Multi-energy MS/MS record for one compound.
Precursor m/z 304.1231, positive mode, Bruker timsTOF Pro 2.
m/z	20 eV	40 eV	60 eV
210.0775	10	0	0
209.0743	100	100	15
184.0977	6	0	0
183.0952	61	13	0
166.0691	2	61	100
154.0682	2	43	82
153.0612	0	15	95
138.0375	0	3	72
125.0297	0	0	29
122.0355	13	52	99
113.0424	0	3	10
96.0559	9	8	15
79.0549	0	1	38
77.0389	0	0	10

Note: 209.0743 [C10H13N2OS+] is the top peak at low CE, replaced by 166.0691 [C9H12NS+] once the energy is high.
Which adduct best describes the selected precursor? [M+H]+. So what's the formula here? C14H17N5OS. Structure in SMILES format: O=C(NCCc1nc2c(s1)CCCC2)Nc1cccnn1. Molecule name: 1-(pyridazin-3-yl)-3-[2-(4,5,6,7-tetrahydro-1,3-benzothiazol-2-yl)ethyl]urea.
